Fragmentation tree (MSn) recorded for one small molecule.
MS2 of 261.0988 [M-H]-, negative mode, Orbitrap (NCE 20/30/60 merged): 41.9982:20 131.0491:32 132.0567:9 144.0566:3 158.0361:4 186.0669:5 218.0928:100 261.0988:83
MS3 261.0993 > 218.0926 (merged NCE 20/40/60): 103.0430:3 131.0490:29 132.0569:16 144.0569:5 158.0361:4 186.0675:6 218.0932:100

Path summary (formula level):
C12H13N4O3- -(CHNO)-> C11H12N3O2-
MolecularFormula: C12H14N4O3
Structure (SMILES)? COCCC(=O)Nc1ccc2[nH]nc(C(N)=O)c2c1
